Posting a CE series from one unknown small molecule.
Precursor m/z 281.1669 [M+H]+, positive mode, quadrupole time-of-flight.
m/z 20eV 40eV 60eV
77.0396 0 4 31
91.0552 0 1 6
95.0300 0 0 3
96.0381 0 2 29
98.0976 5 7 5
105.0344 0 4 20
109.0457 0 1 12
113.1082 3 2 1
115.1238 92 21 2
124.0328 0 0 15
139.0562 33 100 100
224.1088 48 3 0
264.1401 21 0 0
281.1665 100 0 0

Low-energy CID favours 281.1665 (C15H22FN2O2+), whereas high-energy CID favours 139.0562 (C8H8FO+).
Q: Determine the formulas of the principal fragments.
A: 264.1401 C15H19FNO2+, 224.1088 C12H15FNO2+, 139.0562 C8H8FO+, 124.0328 C7H5FO+, 115.1238 C6H15N2+, 109.0457 C7H6F+, 96.0381 C6H5F+
Q: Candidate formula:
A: C15H21FN2O2
Q: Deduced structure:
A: COc1ccc(CC(=O)N2CC(C)NC(C)C2)cc1F
Q: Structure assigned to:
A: 1-(3,5-dimethylpiperazin-1-yl)-2-(3-fluoro-4-methoxyphenyl)ethan-1-one
